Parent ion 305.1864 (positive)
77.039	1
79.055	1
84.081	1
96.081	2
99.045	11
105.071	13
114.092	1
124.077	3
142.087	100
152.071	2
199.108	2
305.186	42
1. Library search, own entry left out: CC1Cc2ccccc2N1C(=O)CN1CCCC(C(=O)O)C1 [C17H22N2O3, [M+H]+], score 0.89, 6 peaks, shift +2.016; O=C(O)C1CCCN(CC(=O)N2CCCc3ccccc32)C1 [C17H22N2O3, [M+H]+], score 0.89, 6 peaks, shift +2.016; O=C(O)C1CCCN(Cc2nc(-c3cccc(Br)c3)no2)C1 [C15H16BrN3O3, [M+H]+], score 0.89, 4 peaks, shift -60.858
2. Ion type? [M+H]+
3. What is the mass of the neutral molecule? 304.1787
4. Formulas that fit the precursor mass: C17H24N2O3 (+1.4 ppm), C15H21FN6 (-6.7 ppm), C17H24F4 (-7.5 ppm), C15H23F3N2O (+9.5 ppm); 15 CHNOPSFCl formulas within 10 ppm
5. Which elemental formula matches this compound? C17H24N2O3
6. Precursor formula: C17H25N2O3+
7. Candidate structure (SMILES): Cc1ccccc1CN(C)C(=O)CN1CCCC(C(=O)O)C1
8. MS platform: Bruker timsTOF Pro 2
9. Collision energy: 20/40/60 eV combined
10. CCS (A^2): 174.7
